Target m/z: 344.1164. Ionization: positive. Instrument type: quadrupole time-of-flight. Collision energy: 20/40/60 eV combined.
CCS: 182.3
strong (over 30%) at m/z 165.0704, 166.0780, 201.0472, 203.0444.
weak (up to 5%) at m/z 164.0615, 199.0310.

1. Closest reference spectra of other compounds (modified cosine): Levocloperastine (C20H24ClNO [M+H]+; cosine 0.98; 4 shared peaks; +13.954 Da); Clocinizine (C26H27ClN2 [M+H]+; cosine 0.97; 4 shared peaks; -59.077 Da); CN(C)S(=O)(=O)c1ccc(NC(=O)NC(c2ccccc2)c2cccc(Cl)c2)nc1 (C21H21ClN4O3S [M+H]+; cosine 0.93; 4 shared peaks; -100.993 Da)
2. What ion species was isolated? [M+H]+
3. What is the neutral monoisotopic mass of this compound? 343.1088
4. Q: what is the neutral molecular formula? C18H18ClN3O2
5. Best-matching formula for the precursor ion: C18H19ClN3O2+
6. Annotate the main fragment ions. 201.0472 C13H10Cl+, 166.0780 C13H10+, 165.0704 C13H9+
7. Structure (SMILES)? O=C(CNC(c1ccccc1)c1cccc(Cl)c1)N1CCNC1=O
8. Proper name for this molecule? 1-(2-{[(3-chlorophenyl)(phenyl)methyl]amino}acetyl)imidazolidin-2-one
